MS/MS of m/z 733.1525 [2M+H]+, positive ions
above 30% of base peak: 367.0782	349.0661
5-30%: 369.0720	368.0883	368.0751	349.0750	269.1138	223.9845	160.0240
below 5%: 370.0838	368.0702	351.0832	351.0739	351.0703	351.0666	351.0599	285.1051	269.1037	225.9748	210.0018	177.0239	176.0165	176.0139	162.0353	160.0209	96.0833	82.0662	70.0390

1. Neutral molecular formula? C16H18N2O4S2
2. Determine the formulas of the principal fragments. 367.0782 C16H19N2O4S2+, 223.9845 C9H6NO2S2+
3. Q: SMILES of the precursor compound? O=C(O)CC1CCCN(S(=O)(=O)c2csc(-c3ccccc3)n2)C1
4. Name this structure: 2-{1-[(2-phenyl-1,3-thiazol-4-yl)sulfonyl]piperidin-3-yl}acetic acid
5. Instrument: Bruker timsTOF Pro 2
6. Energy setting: 20/40/60 eV combined
